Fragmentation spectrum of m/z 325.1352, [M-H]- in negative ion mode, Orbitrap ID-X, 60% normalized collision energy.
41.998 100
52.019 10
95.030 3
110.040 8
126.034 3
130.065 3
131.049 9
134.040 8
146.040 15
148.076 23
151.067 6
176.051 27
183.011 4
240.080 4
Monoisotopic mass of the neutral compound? 326.1431
What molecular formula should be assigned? C19H19FN2O2
Proposed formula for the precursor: C19H18FN2O2-
Determine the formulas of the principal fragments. 151.067 C8H8FN2-; 148.076 C9H10NO-; 146.040 C9H5FN-; 134.040 C8H5FN-; 131.049 C9H7O-; 110.040 C6H5FN-; 52.019 C3H2N-; 41.998 CNO-
Which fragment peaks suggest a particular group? 41.998 = cyanate
Translate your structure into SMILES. O=C(CCc1ccccc1)NC1CC(=O)N(c2ccc(F)cc2)C1
